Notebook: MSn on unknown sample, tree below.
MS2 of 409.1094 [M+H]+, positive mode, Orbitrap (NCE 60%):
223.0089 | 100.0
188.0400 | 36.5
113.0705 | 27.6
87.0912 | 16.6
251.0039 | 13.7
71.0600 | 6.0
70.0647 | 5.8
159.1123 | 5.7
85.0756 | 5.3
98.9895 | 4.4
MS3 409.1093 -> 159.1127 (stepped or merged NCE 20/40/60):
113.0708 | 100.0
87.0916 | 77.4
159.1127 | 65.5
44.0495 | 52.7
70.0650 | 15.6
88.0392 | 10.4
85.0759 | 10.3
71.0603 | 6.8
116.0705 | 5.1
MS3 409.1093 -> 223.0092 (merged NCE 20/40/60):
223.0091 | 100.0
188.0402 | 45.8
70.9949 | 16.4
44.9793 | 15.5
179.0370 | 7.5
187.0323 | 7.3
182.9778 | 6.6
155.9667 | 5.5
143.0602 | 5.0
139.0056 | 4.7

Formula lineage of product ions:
C18H22ClN4O3S+ -(C11H7ClN2OS)-> C7H15N2O2+
C18H22ClN4O3S+ -(C8H14N2O3)-> C10H8ClN2S+
FORMULA: C18H21ClN4O3S
SMILES: CCOC(=O)N1CCN(C(=O)Cc2csc(Nc3cccc(Cl)c3)n2)CC1
